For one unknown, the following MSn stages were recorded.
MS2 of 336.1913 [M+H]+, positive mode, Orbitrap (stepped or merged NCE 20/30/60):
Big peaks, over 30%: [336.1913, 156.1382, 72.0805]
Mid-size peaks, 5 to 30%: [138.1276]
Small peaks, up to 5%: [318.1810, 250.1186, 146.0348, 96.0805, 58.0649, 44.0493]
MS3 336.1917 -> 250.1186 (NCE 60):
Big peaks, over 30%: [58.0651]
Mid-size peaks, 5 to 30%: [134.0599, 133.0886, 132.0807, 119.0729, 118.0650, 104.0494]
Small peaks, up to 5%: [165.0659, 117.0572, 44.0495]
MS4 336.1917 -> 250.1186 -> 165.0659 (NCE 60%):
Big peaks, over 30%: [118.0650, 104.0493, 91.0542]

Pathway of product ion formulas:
C17H26N3O4+ -(C5H10O)-> C12H16N3O3+ -(C4H7NO)-> C8H9N2O2+
Formula: C17H25N3O4
Smiles: Cc1c(NC(=O)C(C)N2CCCC(C(C)O)C2)cccc1[N+](=O)[O-]
